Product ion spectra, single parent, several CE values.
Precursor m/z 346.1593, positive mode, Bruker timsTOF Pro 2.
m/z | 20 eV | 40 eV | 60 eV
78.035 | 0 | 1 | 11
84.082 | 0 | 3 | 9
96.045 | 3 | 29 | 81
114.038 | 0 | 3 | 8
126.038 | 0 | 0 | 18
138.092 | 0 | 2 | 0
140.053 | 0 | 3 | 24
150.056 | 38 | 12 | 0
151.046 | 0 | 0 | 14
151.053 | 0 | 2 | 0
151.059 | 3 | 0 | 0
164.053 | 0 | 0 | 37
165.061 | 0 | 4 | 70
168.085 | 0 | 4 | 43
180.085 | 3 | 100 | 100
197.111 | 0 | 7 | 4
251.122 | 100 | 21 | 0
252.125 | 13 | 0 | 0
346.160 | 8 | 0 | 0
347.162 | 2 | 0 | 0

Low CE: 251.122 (C13H19N2OS+) most intense. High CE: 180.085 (C10H14NS+) most intense.
ADDUCT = [M+H]+
FRAGMENTS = 251.122 C13H19N2OS+; 180.085 C10H14NS+; 168.085 C9H14NS+; 165.061 C9H11NS+; 164.053 C9H10NS+; 151.046 C8H9NS+; 150.056 C8H8NO2+; 140.053 C7H10NS+
FORMULA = C18H23N3O2S
SMILES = CCc1csc(C2CCCN(C(=O)CCn3ccccc3=O)C2)n1
